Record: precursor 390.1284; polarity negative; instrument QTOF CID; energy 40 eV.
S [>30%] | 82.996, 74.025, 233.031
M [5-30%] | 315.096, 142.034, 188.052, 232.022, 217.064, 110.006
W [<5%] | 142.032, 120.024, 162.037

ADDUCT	[M-H]-
NEUTRAL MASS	391.1366
FORMULA	C19H22FN3O3S
FRAGMENTS	315.096 C17H16FN2OS-; 82.996 C4H3S-; 74.025 C2H4NO2-
SMILES	NC(=O)COC1CCN(CC(=O)NC(c2ccc(F)cc2)c2cccs2)C1
